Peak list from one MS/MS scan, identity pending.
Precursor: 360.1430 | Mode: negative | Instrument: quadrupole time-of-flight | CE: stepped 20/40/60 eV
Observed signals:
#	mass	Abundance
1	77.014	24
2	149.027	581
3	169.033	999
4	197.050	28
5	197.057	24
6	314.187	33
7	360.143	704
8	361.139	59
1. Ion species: [M-H]-
2. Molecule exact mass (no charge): 361.1514
3. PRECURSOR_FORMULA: C18H17F3N5-
4. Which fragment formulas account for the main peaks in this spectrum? 169.033 C6H3F2N4-, 149.027 C6H2FN4-
5. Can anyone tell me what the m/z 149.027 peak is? C6H2FN4-
6. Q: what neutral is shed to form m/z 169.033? C12H14FN
7. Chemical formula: C18H18F3N5
8. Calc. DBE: 11
9. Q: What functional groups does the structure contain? benzene ring; aryl fluoride
10. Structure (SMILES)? Fc1ccc(C2(CNc3ccc4nnc(C(F)F)n4n3)CCCC2)cc1
